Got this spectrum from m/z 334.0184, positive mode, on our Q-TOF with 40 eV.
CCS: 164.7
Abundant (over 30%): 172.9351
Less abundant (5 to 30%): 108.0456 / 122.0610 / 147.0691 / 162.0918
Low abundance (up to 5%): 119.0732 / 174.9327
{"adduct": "[M+H]+", "formula": "C14H12BrN3O2", "groups": "amide; benzene ring; pyrazole; aryl bromide; alkyne", "smiles": "C#CCOc1ccc(N(C)C(=O)c2[nH]ncc2Br)cc1"}
